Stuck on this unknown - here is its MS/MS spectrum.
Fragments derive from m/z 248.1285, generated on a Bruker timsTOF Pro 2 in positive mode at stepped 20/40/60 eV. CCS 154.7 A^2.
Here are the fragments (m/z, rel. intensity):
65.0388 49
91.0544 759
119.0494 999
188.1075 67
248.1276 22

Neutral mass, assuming [M+H]+: 248.1285 - 1.0073 = 247.1212 Da.
For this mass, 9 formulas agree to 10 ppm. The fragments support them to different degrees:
C7H17N7OS -1.2 ppm, 47%
C14H17NO3 +1.5 ppm, 100%
C7H14FN7O2 +7.8 ppm, 100%
C12H14FN5 -8.5 ppm, 100%
Explained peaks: C14H17NO3 ties C12H14FN5. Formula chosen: C14H17NO3 (+1.5 ppm, RDBE 7).
Peak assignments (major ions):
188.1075 C12H14NO+, loss of C2H4O2
119.0494 C8H7O+, loss of C6H11NO2
91.0544 C7H7+, loss of C7H11NO3
65.0388 C5H5+, loss of C9H13NO3
What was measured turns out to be COC(=O)C1CCCN1C(=O)c1cccc(C)c1, i.e. C14H17NO3.
